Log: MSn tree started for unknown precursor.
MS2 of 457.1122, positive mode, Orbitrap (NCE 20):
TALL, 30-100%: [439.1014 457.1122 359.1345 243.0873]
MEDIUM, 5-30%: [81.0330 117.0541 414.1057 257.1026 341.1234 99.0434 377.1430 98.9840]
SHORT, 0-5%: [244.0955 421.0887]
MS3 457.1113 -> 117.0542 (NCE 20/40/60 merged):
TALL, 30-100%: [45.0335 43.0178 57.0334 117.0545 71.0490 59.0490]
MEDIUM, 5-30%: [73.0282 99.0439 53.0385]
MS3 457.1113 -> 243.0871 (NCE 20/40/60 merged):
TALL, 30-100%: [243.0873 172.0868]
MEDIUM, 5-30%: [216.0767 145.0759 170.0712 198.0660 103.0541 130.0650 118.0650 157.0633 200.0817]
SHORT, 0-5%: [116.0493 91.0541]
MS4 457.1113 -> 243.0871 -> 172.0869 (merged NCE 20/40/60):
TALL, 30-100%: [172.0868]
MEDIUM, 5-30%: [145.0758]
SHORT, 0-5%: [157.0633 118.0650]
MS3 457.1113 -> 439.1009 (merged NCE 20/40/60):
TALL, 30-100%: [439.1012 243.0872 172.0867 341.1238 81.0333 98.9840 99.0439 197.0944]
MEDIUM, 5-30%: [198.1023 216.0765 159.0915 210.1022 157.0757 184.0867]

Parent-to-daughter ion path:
C17H22N4O9P+ -(C12H13N4O6P)-> C5H9O3+
C17H22N4O9P+ -(C5H11O7P)-> C12H11N4O2+
C17H22N4O9P+ -(H2O)-> C17H20N4O8P+
Precursor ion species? [M+H]+
What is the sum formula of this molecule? C17H21N4O9P
Metabolite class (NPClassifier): Alkaloids > Pseudoalkaloids
Name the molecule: flavin mononucleotide
Structure, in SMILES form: Cc1cc2nc3c(=O)[nH]c(=O)nc-3n(CC(O)C(O)C(O)COP(=O)(O)O)c2cc1C
